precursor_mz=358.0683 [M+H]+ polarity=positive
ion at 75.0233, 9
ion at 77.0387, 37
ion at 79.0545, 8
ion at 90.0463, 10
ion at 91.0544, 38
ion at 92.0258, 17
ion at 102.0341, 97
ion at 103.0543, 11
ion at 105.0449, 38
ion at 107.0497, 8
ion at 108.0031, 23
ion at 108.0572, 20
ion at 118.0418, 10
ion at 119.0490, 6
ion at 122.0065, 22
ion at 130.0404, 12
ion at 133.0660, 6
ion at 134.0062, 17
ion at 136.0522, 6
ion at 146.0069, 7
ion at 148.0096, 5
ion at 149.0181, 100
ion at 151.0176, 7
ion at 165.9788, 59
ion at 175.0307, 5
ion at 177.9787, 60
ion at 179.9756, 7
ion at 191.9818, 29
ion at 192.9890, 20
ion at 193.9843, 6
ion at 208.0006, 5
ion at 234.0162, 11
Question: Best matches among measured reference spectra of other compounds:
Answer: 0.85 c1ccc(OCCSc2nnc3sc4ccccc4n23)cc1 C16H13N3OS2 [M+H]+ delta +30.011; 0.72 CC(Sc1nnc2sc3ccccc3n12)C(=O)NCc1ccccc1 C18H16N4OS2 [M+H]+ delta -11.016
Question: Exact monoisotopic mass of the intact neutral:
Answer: 357.0606
Question: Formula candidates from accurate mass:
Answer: C10H12F4N5O3P (-1.0 ppm), C17H15N3O2S2 (+1.3 ppm), C14H11ClF3N5O (+1.7 ppm), C11H17ClF5NO2S (+6.0 ppm); 125 CHNOPSFCl formulas within 10 ppm
Question: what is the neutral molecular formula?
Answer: C17H15N3O2S2
Question: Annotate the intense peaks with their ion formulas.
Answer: 234.0162 C10H8N3S2+; 91.0544 C7H7+; 77.0387 C6H5+
Question: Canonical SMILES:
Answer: COc1cccc(OCCSc2nnc3sc4ccccc4n23)c1
Question: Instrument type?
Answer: Bruker timsTOF Pro 2
Question: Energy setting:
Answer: 60 eV
Question: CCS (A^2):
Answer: 181.8
